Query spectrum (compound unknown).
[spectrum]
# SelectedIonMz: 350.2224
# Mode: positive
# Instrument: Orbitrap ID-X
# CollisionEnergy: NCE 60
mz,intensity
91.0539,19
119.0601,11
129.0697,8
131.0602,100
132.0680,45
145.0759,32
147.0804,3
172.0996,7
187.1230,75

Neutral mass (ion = [M+H]+): 350.2224 - 1.0073 = 349.2151 Da.
Accurate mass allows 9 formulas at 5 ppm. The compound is C22H27N3O (-0.8 ppm, 11 rings plus double bonds).
Given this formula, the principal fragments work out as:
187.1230 C12H15N2+, loss of C10H13NO
172.0996 C11H12N2+, loss of C11H16NO
145.0759 C9H9N2+, loss of C13H19NO
132.0680 C8H8N2+, loss of C14H20NO
131.0602 C8H7N2+, loss of C14H21NO
129.0697 C10H9+, loss of C12H19N3O
119.0601 C7H7N2+, loss of C15H21NO
91.0539 C7H7+, loss of C15H21N3O; benzyl/tropylium
Structure: [nH]1c(C(CC(C)C)NC(=O)CCCc2ccccc2)nc2ccccc12 (C22H27N3O).
No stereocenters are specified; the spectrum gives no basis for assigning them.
